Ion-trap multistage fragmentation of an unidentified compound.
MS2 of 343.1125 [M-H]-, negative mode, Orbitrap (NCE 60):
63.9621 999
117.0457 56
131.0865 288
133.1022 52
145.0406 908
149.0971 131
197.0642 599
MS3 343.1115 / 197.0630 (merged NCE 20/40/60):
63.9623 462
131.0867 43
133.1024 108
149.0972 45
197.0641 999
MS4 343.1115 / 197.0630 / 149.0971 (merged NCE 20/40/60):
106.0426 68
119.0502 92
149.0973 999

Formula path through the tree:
C18H19N2O3S-, minus C8H6N2O gives C10H13O2S-, minus OS gives C10H13O-
1. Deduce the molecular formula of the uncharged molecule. C18H20N2O3S
2. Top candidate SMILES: CCC(C)c1ccc(S(=O)(=O)N2CC(=O)Nc3ccccc32)cc1
